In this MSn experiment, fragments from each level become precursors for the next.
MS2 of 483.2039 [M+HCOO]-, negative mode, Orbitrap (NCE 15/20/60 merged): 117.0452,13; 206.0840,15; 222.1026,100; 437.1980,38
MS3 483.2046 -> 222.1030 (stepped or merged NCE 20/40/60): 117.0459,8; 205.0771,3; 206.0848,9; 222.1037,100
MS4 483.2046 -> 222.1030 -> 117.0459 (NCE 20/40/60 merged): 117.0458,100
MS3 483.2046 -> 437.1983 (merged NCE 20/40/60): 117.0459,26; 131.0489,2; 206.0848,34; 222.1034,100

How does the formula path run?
C28H27N4O4- -(C14H15NO4)-> C14H12N3- -(C7H7N)-> C7H5N2-
C28H27N4O4- -(CH2O2)-> C27H25N4O2-
FORMULA: C27H26N4O2
SMILES: COCCn1cc(CC(=O)NC(c2ccccc2)c2nc3ccccc3[nH]2)c2ccccc21
